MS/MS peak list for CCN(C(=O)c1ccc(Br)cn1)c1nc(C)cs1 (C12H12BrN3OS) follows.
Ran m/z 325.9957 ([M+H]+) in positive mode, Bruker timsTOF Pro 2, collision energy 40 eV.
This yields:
>30% | 155.9448 [C5H3BrN+]
5-30% | 173.9557,182.9557 [C6H4BrN2+],183.9398 [C6H3BrNO+]
